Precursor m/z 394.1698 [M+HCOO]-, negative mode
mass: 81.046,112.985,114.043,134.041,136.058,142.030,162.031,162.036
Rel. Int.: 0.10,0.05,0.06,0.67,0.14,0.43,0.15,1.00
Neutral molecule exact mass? 349.1714. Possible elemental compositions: C17H21F2N5O (+0.5 ppm), C12H27N7OS2 (-0.7 ppm), C14H27F4NO2S (+5.0 ppm), C11H23F4N5O3 (-6.0 ppm), C10H26F2N5O4P (+7.3 ppm); 39 CHNOPSFCl formulas within 10 ppm. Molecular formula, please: C17H21F2N5O. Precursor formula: C18H22F2N5O3-. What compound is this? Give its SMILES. n1(C)cnnc1C1CCN(C(=O)NCc2ccc(C(F)F)cc2)CC1. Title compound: N-{[4-(difluoromethyl)phenyl]methyl}-4-(4-methyl-4H-1,2,4-triazol-3-yl)piperidine-1-carboxamide. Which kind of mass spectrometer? Bruker timsTOF Pro 2. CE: 60 eV. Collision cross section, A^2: 191.3.
